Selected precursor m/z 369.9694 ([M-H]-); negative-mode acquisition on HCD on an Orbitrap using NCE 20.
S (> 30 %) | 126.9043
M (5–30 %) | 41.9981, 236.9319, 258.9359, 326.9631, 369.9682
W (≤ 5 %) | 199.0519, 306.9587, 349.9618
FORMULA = C9H11FIN3O4
FRAGMENTS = 349.9618 C9H9IN3O4-, 326.9631 C8H9FIN2O3-, 258.9359 C7H4IN2O-, 236.9319 C5H3FIN2-, 126.9043 I-, 41.9981 CNO-
NEUTRAL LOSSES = FH (hydrogen fluoride) to 349.9618
DIAGNOSTIC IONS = 126.9043 = iodide, 41.9981 = cyanate
RDBE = 5
CLASS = Pyrimidine nucleosides / Pyrimidine 2-deoxyribonucleosides
NAME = Fiacitabine
SMILES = Nc1nc(=O)n(C2OC(CO)C(O)C2F)cc1I
